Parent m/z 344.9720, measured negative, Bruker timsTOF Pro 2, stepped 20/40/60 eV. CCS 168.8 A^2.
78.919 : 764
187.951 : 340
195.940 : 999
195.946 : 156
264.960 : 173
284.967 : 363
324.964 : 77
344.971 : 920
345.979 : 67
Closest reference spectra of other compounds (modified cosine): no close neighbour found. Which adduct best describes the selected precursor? [M-H]-. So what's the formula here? C12H12BrFN2O2S. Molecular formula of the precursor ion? C12H11BrFN2O2S-. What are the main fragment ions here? 284.967 C10H7BrFN2O2-; 264.960 C10H6BrN2O2-; 195.940 C7H3BrNO-; 187.951 C6H4BrFN-; 78.919 Br-. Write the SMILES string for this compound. O=C(Nc1cc(Br)ccc1F)C(=O)N1CCSCC1.
